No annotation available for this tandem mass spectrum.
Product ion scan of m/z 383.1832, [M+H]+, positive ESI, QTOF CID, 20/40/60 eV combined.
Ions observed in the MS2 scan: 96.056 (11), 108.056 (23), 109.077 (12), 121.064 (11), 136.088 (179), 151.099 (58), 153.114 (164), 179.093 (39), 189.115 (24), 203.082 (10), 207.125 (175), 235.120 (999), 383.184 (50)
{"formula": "C19H22N6O3", "smiles": "COc1ccc(-c2noc(CCC(=O)N3CCC(c4nnc[nH]4)CC3)n2)cc1", "name": "3-[3-(4-methoxyphenyl)-1,2,4-oxadiazol-5-yl]-1-[4-(4H-1,2,4-triazol-3-yl)piperidin-1-yl]propan-1-one"}
